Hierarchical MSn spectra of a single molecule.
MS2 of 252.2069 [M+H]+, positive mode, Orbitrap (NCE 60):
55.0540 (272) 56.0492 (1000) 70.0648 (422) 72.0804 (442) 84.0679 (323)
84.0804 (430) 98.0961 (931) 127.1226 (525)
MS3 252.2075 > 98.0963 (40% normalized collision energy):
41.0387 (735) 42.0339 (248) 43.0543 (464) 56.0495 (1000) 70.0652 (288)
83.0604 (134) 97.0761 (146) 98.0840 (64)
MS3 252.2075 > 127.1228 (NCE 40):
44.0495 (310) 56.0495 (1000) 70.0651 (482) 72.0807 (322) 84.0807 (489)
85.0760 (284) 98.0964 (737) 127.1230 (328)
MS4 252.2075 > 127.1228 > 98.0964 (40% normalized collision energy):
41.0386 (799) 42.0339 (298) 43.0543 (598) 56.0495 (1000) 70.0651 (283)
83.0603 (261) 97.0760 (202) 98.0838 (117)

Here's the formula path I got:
C14H26N3O+ -(C8H14N2O)-> C6H12N+
C14H26N3O+ -(C7H11NO)-> C7H15N2+ -(CH3N)-> C6H12N+
- State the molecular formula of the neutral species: C14H25N3O
- Translate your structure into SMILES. O=C(NC1CCCCC1)N1CCN(C2CC2)CC1
